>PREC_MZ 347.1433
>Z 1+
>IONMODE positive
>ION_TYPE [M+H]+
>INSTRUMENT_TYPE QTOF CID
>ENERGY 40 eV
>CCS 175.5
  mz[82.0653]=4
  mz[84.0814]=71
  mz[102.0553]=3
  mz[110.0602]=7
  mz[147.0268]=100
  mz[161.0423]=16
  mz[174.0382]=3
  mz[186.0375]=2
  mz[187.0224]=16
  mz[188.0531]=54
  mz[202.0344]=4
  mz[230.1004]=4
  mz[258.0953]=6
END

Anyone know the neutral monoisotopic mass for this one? 346.1351. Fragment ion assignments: 188.0531 C11H10NS+; 187.0224 C11H7OS+; 147.0268 C9H7S+; 110.0602 C6H8NO+; 84.0814 C5H10N+. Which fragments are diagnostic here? 84.0814 = tetrahydropyridinium (piperidine type). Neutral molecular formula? C18H22N2O3S. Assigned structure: c1cccc2c(CC(=O)N3CCC(N(C)CC(=O)O)CC3)csc12.
